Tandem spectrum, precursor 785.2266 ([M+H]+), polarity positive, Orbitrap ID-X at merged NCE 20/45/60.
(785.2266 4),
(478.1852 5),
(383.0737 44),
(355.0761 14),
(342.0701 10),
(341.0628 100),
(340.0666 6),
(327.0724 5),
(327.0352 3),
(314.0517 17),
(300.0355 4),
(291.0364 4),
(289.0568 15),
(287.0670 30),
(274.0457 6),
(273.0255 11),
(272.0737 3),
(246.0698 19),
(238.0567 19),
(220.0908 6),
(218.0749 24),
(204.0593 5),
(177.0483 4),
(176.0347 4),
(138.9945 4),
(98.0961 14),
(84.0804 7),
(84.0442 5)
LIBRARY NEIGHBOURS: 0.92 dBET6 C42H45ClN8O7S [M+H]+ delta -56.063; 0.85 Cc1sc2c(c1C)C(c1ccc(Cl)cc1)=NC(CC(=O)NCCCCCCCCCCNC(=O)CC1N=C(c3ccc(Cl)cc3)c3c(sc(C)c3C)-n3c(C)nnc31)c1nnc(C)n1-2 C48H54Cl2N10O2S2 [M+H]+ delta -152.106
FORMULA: C38H37ClN8O7S
FRAGMENTS: 274.0457 C12H8N3O5+; 246.0698 C12H12N3OS+; 218.0749 C11H12N3S+; 98.0961 C6H12N+; 84.0804 C5H10N+
SMILES: Cc1sc2c(c1C)C(c1ccc(Cl)cc1)=NC(CC(=O)NCCCCNC(=O)COc1cccc3c1C(=O)N(C1CCC(=O)NC1=O)C3=O)c1nnc(C)n1-2
NAME: dBET1
